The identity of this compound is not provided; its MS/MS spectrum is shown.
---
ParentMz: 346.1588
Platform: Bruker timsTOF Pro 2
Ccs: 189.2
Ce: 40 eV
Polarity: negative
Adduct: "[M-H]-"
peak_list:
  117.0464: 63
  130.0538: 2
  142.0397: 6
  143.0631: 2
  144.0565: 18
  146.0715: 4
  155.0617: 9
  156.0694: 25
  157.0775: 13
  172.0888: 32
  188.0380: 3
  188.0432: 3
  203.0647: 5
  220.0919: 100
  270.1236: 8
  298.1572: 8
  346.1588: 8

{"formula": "C18H25N3O2S", "smiles": "CSCCC(NC(=O)CCC1CCCO1)c1nc2ccccc2[nH]1"}
